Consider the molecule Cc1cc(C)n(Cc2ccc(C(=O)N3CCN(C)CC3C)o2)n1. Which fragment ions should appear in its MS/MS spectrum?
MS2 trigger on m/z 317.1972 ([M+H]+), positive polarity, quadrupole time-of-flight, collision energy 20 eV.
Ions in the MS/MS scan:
Strong (> 30 %): m/z 111.092 221.129
Medium (5–30 %): m/z 139.087 317.198
Weak (≤ 5 %): m/z 81.033 193.135
